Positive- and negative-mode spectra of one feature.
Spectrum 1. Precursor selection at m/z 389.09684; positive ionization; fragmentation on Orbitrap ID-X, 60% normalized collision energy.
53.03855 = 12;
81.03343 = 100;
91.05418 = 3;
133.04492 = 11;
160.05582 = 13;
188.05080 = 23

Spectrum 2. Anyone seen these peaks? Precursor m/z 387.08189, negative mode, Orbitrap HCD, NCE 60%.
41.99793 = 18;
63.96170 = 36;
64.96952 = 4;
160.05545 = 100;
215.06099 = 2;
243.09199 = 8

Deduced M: 388.0896 from 389.09684 as [M+H]+; 388.0892 from 387.08189 as [M-H]-.
State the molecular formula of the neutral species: C19H17FN2O4S
Product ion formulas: from the [M-H]- precursor, 41.99793 CNO-
Structural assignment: O=C(c1cc(-c2ccc(F)cc2)c[nH]1)N1CC(S(=O)(=O)Cc2ccco2)C1
